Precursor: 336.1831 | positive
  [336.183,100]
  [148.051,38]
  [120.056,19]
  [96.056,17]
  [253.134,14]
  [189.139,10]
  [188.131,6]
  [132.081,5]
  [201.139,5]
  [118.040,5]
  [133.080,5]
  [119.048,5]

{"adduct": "[M+H]+", "formula": "C19H21N5O", "fragments": "189.139 C12H17N2+, 148.051 C7H6N3O+, 120.056 C6H6N3+", "smiles": "Cc1ccc(C)c(N2CCN(C(=O)c3ccc4nncn4c3)CC2)c1", "instrument": "Bruker timsTOF Pro 2", "collision_energy": "20/40/60 eV combined", "ccs": "194.2"}
